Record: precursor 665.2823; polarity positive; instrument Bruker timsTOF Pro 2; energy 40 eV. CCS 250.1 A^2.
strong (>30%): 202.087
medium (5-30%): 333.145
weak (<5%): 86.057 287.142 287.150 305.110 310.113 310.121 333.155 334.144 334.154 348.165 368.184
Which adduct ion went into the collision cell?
[2M+H]+
Composition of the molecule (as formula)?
C17H20N2O5
Top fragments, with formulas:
333.145 C17H21N2O5+; 202.087 C12H12NO2+
Substructure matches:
carboxylic acid, amide, lactam, benzene ring, morpholine
SMILES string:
O=C(O)C1COCCN1C(=O)c1ccc(CN2CCCC2=O)cc1
Identify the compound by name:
4-{4-[(2-oxopyrrolidin-1-yl)methyl]benzoyl}morpholine-3-carboxylic acid
